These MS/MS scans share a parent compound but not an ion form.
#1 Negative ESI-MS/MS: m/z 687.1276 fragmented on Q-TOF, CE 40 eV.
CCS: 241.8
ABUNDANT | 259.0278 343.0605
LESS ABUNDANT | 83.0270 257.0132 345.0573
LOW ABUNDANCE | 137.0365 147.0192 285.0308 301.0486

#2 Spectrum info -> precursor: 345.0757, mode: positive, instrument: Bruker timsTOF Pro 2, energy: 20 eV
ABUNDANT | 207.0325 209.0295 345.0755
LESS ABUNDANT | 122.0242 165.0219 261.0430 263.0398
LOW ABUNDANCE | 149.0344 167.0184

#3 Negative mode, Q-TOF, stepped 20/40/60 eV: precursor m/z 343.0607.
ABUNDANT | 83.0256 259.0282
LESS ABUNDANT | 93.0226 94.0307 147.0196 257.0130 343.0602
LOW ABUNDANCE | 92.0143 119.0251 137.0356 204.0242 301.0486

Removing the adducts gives 344.0674 from 687.1276 as [2M-H]-; 344.0684 from 345.0757 as [M+H]+; 344.0680 from 343.0607 as [M-H]-.
FORMULA: C16H13ClN4O3
FRAGMENTS: from the [M-H]- precursor, 259.0282 C13H8ClN2O2-; 147.0196 C7H3N2O2-; 137.0356 C6H5N2O2-; 94.0307 C5H4NO-; 83.0256 C3H3N2O-
SMILES: Cc1nc(C(NC(=O)c2cncc(O)c2)c2ccc(Cl)cc2)no1
